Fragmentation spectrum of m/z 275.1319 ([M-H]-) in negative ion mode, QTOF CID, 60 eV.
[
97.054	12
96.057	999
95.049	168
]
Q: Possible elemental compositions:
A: C16H21ClN2 (-0.5 ppm), C14H17FN4O (+1.9 ppm), C11H18F2N4O2 (-2.2 ppm), C13H21FO5 (+6.8 ppm), C9H20N6O2S (+8.4 ppm); 16 CHNOPSFCl formulas within 10 ppm
Q: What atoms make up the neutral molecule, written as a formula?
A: C14H17FN4O
Q: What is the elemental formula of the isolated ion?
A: C14H16FN4O-
Q: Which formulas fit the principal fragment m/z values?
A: 96.057 C4H6N3-
Q: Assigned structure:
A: Cc1n[nH]c(CC(=O)NC(C)c2ccc(F)c(C)c2)n1
